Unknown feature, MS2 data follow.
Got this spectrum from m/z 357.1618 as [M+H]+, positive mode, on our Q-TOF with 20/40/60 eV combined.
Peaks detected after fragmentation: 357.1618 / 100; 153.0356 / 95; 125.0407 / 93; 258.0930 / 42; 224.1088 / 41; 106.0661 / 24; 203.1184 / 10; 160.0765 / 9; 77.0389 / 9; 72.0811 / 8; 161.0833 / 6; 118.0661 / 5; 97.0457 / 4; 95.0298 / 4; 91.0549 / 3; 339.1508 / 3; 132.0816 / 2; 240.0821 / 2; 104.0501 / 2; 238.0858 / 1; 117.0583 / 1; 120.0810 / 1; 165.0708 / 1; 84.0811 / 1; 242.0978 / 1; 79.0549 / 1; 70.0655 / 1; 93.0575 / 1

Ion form [M+H]+; neutral M computed as 357.1618 - 1.0073 = 356.1545.
Mass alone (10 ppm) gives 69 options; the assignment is C20H21FN2O3, error +2.5 ppm, RDBE 11.
Main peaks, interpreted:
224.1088 C12H15FNO2+, loss of C8H7NO
203.1184 C12H15N2O+, loss of C8H7FO2
153.0356 C8H6FO2+, loss of C12H16N2O
125.0407 C7H6FO+, loss of C13H16N2O2
77.0389 C6H5+, loss of C14H17FN2O3; phenyl
Assign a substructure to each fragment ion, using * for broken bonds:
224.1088 *CC(*)N(CC)Cc1ccc(C(=O)O)cc1F
203.1184 *N(CC)C1CCN(c2ccccc2)C1=O
153.0356 *Cc1ccc(C(=O)O)cc1F
125.0407 *C(=O)c1ccc(*)c(F)c1
Assigned: 4-{[ethyl(2-oxo-1-phenylpyrrolidin-3-yl)amino]methyl}-3-fluorobenzoic acid / C20H21FN2O3 / CCN(Cc1ccc(C(=O)O)cc1F)C1CCN(c2ccccc2)C1=O
Can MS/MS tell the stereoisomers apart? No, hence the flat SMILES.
